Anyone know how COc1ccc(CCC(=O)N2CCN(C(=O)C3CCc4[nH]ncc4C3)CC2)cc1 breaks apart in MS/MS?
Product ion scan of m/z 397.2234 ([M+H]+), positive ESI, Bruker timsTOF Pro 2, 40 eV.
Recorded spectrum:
87.0924 / 100 [C4H11N2+]; 94.0658 / 5 [C6H8N+]; 121.0653 / 56 [C8H9O+]; 121.0767 / 100 [C7H9N2+]; 122.0754 / 10; 149.0715 / 5 [C8H9N2O+]; 235.1562 / 21 [C12H19N4O+]; 249.1605 / 22 [C14H21N2O2+]
